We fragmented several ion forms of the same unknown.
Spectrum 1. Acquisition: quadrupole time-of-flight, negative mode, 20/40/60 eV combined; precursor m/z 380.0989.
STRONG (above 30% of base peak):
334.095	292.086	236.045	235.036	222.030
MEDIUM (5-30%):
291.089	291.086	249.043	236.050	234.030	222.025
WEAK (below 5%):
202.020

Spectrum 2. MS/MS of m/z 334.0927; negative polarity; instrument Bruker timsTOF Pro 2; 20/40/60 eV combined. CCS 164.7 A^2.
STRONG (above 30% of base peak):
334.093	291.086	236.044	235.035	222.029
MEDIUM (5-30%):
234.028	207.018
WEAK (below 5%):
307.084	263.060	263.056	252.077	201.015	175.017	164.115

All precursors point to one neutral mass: 335.1007 from 380.0989 as [M+HCOO]-; 335.1000 from 334.0927 as [M-H]-.
1. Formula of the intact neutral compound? C15H12F3N5O
2. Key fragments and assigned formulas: from the [M-H]- precursor, 291.086 C14H10F3N4-; 236.044 C11H5F3N3-; 234.028 C11H3F3N3-; 222.029 C10H3F3N3-; 207.018 C10H2F3N2-
3. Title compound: 4-(3-cyano-6,7,8-trifluoroquinolin-4-yl)piperazine-2-carboxamide
4. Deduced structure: N#Cc1cnc2c(F)c(F)c(F)cc2c1N1CCNC(C(N)=O)C1
